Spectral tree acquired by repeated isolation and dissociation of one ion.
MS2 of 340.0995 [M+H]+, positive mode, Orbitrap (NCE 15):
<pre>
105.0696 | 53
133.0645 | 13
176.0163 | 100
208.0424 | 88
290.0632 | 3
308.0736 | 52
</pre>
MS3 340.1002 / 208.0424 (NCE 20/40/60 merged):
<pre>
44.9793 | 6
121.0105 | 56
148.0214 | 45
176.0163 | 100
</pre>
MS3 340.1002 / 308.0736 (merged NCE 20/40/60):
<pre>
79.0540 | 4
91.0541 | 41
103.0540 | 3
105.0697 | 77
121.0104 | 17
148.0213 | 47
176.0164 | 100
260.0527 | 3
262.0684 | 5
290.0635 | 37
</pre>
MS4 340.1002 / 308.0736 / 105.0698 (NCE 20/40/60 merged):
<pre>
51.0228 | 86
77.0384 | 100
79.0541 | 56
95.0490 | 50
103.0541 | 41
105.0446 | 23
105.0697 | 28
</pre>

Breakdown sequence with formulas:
C19H18NO3S+, minus C9H8O gives C10H10NO2S+
C19H18NO3S+, minus CH4O gives C18H14NO2S+, minus C10H5NO2S gives C8H9+
- Suggest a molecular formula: C19H17NO3S
- Compound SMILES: COC(=O)c1sc2ccccc2c1NC(=O)CCc1ccccc1
